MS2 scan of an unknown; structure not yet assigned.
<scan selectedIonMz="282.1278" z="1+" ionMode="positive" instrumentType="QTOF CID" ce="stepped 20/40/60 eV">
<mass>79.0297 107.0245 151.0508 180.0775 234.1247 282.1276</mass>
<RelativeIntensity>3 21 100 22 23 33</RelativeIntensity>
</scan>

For [M+H]+ the neutral molecule weighs 282.1278 - 1.0073 = 281.1205.
Accurate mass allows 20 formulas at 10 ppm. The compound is C13H19N3O2S (+2.6 ppm, 6 rings plus double bonds).
What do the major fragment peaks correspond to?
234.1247 C12H16N3O2+, loss of methanethiol (CH4S)
180.0775 C8H10N3O2+, loss of C5H10S
151.0508 C7H7N2O2+, loss of C6H13NS
107.0245 C5H3N2O+, loss of C8H17NOS
79.0297 C4H3N2+, loss of C9H17NO2S
Portions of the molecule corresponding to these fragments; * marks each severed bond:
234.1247 *CC1CCCN1C(=O)c1cn2c(n1)COCC2
180.0775 *CN(*)C(=O)c1cn2c(n1)COCC2
151.0508 *C(=O)c1cn2c(n1)COCC2
Conclusion: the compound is CSCC1CCCN1C(=O)c1cn2c(n1)COCC2, formula C13H19N3O2S.
